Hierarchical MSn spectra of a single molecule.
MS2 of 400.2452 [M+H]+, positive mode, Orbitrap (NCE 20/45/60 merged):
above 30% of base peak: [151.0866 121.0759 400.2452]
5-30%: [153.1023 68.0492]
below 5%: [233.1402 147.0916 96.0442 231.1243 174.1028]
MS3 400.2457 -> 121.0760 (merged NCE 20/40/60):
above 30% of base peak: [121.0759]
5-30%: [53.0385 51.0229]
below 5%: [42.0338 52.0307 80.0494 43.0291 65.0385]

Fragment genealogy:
C20H30N7O2+ -(C13H21N5O2)-> C7H9N2+
FORMULA	C20H29N7O2
SMILES	N(Cc1nn(C)c2c1COCC2)C1CCN(c2nc(C(=O)NC)nc(C)c2C)C1
